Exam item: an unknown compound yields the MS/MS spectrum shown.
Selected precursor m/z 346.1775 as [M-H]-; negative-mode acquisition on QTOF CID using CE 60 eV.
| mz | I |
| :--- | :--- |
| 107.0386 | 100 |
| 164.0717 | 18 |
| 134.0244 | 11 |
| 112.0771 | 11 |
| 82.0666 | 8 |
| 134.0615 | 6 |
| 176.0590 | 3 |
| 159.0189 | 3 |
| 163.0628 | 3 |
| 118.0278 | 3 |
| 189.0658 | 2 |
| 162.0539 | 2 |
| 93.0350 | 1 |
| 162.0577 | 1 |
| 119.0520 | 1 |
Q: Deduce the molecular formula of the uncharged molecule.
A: C18H25N3O4
Q: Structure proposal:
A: CCC(=O)Nc1ccc(O)c(C(=O)NCCN2CCCCCC2=O)c1
